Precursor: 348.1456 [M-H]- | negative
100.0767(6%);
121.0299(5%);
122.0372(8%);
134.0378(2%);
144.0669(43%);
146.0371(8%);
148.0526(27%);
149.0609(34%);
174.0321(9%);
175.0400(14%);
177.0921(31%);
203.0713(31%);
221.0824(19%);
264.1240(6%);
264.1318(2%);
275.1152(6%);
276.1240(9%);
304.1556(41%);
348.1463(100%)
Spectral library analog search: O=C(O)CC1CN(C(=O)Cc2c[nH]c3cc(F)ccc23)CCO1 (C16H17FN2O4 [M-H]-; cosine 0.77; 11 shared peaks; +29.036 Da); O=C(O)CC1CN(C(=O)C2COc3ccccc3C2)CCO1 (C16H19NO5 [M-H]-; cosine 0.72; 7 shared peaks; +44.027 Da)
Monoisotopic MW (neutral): 349.1525
Proposed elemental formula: C18H23NO6
MS2 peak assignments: 304.1556 C17H22NO4-, 203.0713 C12H11O3-, 177.0921 C11H13O2-, 149.0609 C9H9O2-, 144.0669 C6H10NO3-
Compute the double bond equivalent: 8
Structure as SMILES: c12cccc(OCC)c1OCC(C(=O)N1CCOC(CC(=O)O)C1)C2
Instrument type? Bruker timsTOF Pro 2
CE: stepped 20/40/60 eV
Collision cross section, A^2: 186.6
